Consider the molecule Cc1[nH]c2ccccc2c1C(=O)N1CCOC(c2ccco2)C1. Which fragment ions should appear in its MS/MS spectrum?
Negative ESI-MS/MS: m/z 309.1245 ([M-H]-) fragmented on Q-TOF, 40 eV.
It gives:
strong (>30%): 130.0662
medium (5-30%): 120.0456 122.0611 129.0583 309.1246
weak (<5%): 84.0453 169.0771
Collision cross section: 174.8
